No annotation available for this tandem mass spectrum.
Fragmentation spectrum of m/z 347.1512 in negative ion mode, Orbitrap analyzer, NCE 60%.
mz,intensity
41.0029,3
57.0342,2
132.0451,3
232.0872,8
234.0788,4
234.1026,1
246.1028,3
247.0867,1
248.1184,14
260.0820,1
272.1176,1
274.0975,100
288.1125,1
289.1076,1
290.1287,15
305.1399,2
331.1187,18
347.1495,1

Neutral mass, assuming [M-H]-: 347.1512 + 1.0073 = 348.1585 Da.
Neutral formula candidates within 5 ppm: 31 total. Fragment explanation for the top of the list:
C20H20N4O2 -0.4 ppm, 98%
C12H24N6O4S +1.4 ppm, 100%
C13H17FN10O +4.0 ppm, 97%
Result: C20H20N4O2 (-0.4 ppm, RDBE 13). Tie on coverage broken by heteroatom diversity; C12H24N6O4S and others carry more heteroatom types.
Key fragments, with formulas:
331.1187 C19H15N4O2-, loss of CH4
290.1287 C18H16N3O-, loss of C2H3NO
274.0975 C17H12N3O-, loss of C3H7NO
248.1184 C16H14N3-, loss of C4H5NO2
232.0872 C15H10N3-, loss of C5H9NO2
41.0029 C2HO-, loss of C18H18N4O
Which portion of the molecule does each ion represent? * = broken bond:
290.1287 *c1ccc(-c2cnc(N)c(-c3ccc(O)cc3)c2CC)cn1
274.0975 *Cc1c(-c2ccc(*)nc2)cnc(N)c1-c1ccc(O)cc1
These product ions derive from CCc1c(-c2ccc(C(=O)NC)nc2)cnc(N)c1-c1ccc(O)cc1, molecular formula C20H20N4O2.
Chemical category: Pyridines and derivatives / Bipyridines and oligopyridines
